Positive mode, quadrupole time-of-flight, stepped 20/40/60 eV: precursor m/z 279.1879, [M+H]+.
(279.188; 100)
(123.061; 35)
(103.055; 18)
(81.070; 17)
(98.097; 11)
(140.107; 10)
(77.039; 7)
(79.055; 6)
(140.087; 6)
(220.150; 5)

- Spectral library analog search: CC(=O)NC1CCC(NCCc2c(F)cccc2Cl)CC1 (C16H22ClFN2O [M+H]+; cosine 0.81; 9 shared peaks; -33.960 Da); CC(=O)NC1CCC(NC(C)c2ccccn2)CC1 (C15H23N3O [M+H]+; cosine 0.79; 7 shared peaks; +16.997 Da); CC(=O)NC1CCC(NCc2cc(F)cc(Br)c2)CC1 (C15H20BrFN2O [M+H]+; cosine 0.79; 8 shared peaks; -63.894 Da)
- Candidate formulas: C13H24F2N2O2 (+0.1 ppm), C18H27Cl (+1.8 ppm), C16H23FN2O (+4.2 ppm), C13H27FN2OS (-7.9 ppm), C19H22N2 (+8.4 ppm); 10 CHNOPSFCl formulas within 10 ppm
- What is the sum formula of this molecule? C16H23FN2O
- Assign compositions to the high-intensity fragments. 123.061 C8H8F+, 103.055 C8H7+, 81.070 C6H9+
- Which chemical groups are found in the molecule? amide; secondary amine; benzene ring; aryl fluoride
- Report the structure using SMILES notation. CC(=O)NC1CCC(NCCc2ccc(F)cc2)CC1
